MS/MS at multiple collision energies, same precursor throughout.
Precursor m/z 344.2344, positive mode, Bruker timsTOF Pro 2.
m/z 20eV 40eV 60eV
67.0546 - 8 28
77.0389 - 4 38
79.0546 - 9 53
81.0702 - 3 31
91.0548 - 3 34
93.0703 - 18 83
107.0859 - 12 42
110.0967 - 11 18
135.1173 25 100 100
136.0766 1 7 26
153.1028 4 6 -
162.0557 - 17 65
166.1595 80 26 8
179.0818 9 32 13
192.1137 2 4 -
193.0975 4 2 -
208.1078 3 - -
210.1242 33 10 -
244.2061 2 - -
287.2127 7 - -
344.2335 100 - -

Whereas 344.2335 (C20H30N3O2+) is the most intense fragment under gentle conditions, 135.1173 (C10H15+) prevails under harsh ones.
1. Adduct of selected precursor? [M+H]+
2. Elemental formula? C20H29N3O2
3. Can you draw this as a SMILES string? C1C2CC3CC1CC(C2)C3N(C)C(=O)c1[nH]c(C)c(C(N)=O)c1CC
